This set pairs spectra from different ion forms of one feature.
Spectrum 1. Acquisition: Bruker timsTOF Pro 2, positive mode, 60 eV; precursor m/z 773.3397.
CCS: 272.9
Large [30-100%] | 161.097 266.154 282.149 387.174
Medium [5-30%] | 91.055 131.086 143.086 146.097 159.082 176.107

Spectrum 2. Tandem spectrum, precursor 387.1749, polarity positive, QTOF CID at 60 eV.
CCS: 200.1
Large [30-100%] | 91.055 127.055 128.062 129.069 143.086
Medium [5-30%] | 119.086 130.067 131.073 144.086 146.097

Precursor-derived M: 386.1662 from 773.3397 as [2M+H]+, 386.1676 from 387.1749 as [M+H]+.
Neutral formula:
C21H26N2O3S
MS2 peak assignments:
from the [2M+H]+ precursor, 266.154 C18H20NO+, 161.097 C11H13O+, 146.097 C10H12N+, 143.086 C11H11+, 91.055 C7H7+
Assigned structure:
CC(C)Cc1ccccc1C(=O)NCc1ccc(S(=O)(=O)NC2CC2)cc1
